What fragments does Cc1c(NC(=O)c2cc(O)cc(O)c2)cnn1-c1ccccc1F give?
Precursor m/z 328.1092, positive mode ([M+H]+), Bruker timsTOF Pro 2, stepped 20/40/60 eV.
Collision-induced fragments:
    mz 68.997 intensity 0.036
    mz 81.034 intensity 0.334
    mz 109.029 intensity 0.514
    mz 136.056 intensity 0.114
    mz 137.024 intensity 0.860
    mz 148.056 intensity 0.025
    mz 175.067 intensity 0.025
    mz 328.110 intensity 1.000
CCS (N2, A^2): 182.1
